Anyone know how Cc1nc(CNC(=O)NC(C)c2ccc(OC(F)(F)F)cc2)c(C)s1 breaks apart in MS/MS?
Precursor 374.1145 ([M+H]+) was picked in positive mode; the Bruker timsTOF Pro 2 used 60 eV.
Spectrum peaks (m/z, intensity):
(77.039,10) <C6H5+>, (85.011,100), (87.007,5), (103.054,26) <C8H7+>, (126.038,64) <C6H8NS+>, (128.033,3), (189.053,5) <C9H8F3O+>
